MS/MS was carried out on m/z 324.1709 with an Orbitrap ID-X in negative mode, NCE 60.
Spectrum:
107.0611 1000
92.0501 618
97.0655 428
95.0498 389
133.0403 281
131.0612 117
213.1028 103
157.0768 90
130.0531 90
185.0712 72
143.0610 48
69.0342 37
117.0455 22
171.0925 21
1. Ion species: [M-H]-
2. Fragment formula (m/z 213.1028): C13H13N2O-
3. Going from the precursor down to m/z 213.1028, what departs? C6H9NO
4. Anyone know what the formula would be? C19H23N3O2
5. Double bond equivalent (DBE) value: 10
6. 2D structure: Nc1ccccc1NC(=O)CCCCCC(=O)Nc1ccccc1
